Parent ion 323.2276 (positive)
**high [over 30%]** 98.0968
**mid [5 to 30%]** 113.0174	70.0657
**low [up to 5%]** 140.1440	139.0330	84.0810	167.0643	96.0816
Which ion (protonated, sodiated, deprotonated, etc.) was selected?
[M+H]+
Which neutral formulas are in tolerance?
C17H30N4S (+3.7 ppm), C13H30N4O5 (-4.0 ppm), C16H32ClFN2O (+5.0 ppm); 14 CHNOPSFCl formulas within 10 ppm
Molecular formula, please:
C17H30N4S
Formula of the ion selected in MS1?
C17H31N4S+
Fragment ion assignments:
167.0643 C8H11N2S+; 140.1440 C9H18N+; 139.0330 C6H7N2S+; 113.0174 C4H5N2S+; 98.0968 C6H12N+; 84.0810 C5H10N+; 70.0657 C4H8N+
Structure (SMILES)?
CC(CC1CCCCN1C)NC1CCN(c2nccs2)CC1
What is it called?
N-[1-(1-methylpiperidin-2-yl)propan-2-yl]-1-(1,3-thiazol-2-yl)piperidin-4-amine
Which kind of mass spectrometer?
Bruker timsTOF Pro 2
Which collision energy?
60 eV
Collision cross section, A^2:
174.7
